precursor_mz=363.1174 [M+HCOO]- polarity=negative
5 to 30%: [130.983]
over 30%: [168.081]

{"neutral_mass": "318.1191", "candidate_formulas": "C20H18N2S (+0.4 ppm), C12H14N8O3 (+1.0 ppm), C18H20FO2P (+2.2 ppm); 27 CHNOPSFCl formulas within 5 ppm", "formula": "C20H18N2S", "smiles": "S=C(NCc1ccccc1)Nc1ccc(-c2ccccc2)cc1", "instrument": "Orbitrap ID-X", "collision_energy": "60% (normalized)"}
